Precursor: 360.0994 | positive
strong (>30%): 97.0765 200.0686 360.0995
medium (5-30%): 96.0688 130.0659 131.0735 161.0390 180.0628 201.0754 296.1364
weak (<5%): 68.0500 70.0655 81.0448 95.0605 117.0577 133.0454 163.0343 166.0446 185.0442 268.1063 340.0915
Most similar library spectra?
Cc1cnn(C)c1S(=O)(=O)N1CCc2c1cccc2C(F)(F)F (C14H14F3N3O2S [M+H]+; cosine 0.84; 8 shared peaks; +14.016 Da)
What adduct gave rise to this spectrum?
[M+H]+
Deduce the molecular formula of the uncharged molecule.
C15H16F3N3O2S
Can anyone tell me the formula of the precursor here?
C15H17F3N3O2S+
What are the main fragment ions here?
200.0686 C10H9F3N+; 97.0765 C5H9N2+; 96.0688 C5H8N2+; 95.0605 C5H7N2+; 81.0448 C4H5N2+
Does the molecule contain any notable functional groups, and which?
aniline nitrogen, sulfonamide, benzene ring, pyrazole, trifluoromethyl
Identify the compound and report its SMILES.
Cc1cnn(C)c1S(=O)(=O)N1CCCc2c1cccc2C(F)(F)F
Instrument:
Bruker timsTOF Pro 2
CE:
20/40/60 eV combined
Collision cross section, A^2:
170.4
